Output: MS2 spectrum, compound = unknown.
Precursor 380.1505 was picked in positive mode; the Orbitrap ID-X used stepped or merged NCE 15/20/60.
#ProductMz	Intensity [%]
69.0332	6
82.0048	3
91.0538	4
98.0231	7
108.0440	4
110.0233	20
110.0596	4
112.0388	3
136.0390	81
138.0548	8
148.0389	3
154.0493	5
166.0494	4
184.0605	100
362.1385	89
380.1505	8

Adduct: [M+H]+
Neutral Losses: H2O (water) to 362.1385
Formula: C22H21NO5
Smiles: c12ccccc1C1c3ccccc3C2C2C(=O)N(C(CO)(CO)CO)C(=O)C12
